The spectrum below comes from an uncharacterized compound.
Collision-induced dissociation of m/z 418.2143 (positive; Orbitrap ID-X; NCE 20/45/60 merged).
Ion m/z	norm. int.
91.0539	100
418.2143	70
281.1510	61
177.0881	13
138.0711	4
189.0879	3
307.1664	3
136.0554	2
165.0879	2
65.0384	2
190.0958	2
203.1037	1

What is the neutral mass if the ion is [M+H]+? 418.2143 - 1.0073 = 417.2070 Da.
Taking C23H24FN7 from the 48 candidates at 5 ppm (-1.7 ppm error, RDBE 15).
Subformula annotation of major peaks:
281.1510 C15H17N6+, loss of C8H8FN
189.0879 C8H9N6+, loss of C15H16FN
177.0881 C7H9N6+, loss of C16H16FN
138.0711 C8H9FN+, loss of C15H16N6
91.0539 C7H7+, loss of C16H18FN7; benzyl/tropylium
Interpreted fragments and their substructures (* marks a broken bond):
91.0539 *Cc1ccccc1
Match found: C23H24FN7 / Cn1ncc2c(NCc3ccccc3)nc(N3CCN(c4ccc(F)cc4)CC3)nc21
